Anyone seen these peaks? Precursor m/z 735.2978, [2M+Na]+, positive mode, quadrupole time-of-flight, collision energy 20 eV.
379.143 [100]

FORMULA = C20H21FN2O3
